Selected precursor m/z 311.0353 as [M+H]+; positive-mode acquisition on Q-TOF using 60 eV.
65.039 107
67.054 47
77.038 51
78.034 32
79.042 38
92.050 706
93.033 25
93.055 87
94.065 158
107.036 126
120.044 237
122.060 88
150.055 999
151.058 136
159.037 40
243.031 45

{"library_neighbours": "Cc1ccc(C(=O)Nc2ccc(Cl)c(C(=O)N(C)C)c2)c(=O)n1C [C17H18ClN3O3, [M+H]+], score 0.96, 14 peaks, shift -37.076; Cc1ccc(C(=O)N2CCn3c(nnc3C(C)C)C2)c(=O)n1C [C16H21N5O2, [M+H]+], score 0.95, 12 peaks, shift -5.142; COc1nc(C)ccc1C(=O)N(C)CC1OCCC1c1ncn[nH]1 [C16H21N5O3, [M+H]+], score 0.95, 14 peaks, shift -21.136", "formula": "C14H12Cl2N2O2", "smiles": "Cc1ccc(C(=O)Nc2ccc(Cl)c(Cl)c2)c(=O)n1C"}
